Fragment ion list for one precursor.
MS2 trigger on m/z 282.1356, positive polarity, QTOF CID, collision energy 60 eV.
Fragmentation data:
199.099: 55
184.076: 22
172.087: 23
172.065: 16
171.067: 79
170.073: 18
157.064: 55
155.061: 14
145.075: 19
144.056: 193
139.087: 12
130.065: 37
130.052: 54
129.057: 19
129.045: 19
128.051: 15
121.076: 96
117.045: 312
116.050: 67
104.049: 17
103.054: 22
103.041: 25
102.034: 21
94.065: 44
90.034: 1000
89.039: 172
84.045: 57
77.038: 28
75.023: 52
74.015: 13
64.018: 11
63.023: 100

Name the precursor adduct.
[M+H]+
Assigned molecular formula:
C15H15N5O
Give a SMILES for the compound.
CCc1nc(C)cc(Oc2ccc(-n3cncn3)cc2)n1
